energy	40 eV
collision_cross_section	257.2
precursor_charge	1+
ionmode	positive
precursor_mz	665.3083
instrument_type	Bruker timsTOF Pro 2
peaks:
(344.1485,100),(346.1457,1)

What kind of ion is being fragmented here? [2M+Na]+
What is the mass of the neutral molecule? 321.1590
Empirical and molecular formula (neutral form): C18H19N5O
Major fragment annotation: 344.1485 C18H19N5NaO+
